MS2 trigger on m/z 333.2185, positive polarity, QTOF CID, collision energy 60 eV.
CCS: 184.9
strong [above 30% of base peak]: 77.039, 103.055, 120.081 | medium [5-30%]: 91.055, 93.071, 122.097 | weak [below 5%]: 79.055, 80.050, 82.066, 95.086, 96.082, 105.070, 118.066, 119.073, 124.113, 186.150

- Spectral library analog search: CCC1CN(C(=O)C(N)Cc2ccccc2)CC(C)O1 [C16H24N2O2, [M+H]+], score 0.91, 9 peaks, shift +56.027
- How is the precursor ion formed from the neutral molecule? [M+H]+
- From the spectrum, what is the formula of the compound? C19H28N2O3
- Assign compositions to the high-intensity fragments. 120.081 C8H10N+, 103.055 C8H7+, 93.071 C7H9+, 91.055 C7H7+, 77.039 C6H5+
- Structurally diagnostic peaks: 120.081 = phenylalanine immonium, 91.055 = benzyl/tropylium, 77.039 = phenyl
- Molecular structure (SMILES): CCOC1CC(O)C12CCN(C(=O)C(N)Cc1ccccc1)CC2
